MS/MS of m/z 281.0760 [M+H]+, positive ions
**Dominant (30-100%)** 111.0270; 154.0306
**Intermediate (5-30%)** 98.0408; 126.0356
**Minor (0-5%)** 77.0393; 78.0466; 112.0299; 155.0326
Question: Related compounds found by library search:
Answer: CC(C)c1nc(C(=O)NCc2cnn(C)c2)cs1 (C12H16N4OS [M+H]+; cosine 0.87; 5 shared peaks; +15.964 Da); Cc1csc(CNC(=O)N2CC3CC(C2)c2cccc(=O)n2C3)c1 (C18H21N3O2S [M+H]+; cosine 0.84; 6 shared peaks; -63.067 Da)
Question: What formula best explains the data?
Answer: C13H13FN2O2S
Question: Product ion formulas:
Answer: 154.0306 C7H5FNO2+, 126.0356 C6H5FNO+, 98.0408 C5H5FN+
Question: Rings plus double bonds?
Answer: 8
Question: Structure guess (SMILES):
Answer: c1cc(=O)n(CC(=O)NCc2sccc2C)cc1F
Question: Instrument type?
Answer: Bruker timsTOF Pro 2
Question: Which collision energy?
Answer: stepped 20/40/60 eV
Question: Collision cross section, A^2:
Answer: 224.1
